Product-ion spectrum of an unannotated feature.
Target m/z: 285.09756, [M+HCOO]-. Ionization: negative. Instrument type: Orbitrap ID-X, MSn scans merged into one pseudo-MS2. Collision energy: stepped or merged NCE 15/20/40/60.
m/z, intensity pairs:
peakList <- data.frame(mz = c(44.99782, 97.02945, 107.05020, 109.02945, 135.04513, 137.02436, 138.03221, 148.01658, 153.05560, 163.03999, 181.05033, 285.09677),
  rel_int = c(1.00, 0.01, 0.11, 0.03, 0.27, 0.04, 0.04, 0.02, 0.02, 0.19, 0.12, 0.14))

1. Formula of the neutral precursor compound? C12H16O5
2. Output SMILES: C1(C2=CC(=O)C3(C)OC3C2O)OC1C(C)(C)O
3. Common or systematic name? Acremine I
